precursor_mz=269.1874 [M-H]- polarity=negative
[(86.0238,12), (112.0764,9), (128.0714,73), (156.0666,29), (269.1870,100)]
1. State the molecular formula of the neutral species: C14H26N2O3
2. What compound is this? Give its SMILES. CCCN(CC(=O)O)CC(=O)N1CC(C)CC(C)C1
3. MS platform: Bruker timsTOF Pro 2
4. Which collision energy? stepped 20/40/60 eV
5. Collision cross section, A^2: 179.9
